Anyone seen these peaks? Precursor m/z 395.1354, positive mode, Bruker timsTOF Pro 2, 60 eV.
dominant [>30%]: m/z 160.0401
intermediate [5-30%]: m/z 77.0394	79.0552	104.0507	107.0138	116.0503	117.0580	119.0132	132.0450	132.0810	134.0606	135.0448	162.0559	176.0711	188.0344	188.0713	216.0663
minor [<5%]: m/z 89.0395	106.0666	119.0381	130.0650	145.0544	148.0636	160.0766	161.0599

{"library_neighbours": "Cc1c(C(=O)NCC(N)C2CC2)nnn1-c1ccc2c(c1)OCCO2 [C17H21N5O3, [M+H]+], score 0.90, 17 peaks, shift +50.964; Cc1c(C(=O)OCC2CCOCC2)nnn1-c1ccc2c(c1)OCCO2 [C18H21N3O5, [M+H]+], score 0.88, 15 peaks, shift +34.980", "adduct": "[M+H]+", "neutral_mass": "394.1277", "formula": "C20H18N4O5", "diagnostic_ions": "77.0394 = phenyl", "smiles": "Cc1c(C(=O)NC(C(=O)O)c2ccccc2)nnn1-c1ccc2c(c1)OCCO2"}
